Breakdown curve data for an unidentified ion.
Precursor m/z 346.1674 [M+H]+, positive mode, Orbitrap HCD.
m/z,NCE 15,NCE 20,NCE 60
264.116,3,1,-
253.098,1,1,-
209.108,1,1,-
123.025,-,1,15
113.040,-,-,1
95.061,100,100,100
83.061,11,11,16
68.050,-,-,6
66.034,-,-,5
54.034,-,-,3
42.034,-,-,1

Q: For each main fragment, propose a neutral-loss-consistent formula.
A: 123.025 C7H4FO+; 95.061 C5H7N2+; 83.061 C4H7N2+
Q: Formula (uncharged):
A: C17H20FN5O2
Q: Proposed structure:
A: Cc1[nH]ncc1CNC(=O)N1CCN(C(=O)c2cccc(F)c2)CC1
Q: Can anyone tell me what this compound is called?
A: 4-(3-fluorobenzoyl)-N-[(3-methyl-1H-pyrazol-4-yl)methyl]piperazine-1-carboxamide
